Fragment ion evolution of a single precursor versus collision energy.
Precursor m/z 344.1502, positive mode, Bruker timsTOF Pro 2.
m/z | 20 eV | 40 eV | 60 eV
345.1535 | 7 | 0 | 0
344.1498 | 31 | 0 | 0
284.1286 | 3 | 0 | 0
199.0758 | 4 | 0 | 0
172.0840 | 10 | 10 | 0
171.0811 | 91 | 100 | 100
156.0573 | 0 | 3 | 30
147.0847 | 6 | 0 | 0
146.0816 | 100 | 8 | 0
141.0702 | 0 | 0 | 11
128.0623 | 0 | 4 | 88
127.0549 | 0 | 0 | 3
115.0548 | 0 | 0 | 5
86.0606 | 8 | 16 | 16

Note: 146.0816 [C6H12NO3+] is the top peak at low CE, replaced by 171.0811 [C12H11O+] once the energy is high.
{"adduct": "[M+H]+", "fragments": "171.0811 C12H11O+; 156.0573 C11H8O+; 146.0816 C6H12NO3+; 141.0702 C11H9+; 128.0623 C10H8+; 86.0606 C4H8NO+", "formula": "C19H21NO5", "smiles": "C1COC(C(=O)OC)CN1C(=O)Cc1cccc2ccc(OC)cc12", "name": "methyl 4-[2-(7-methoxynaphthalen-1-yl)acetyl]morpholine-2-carboxylate"}
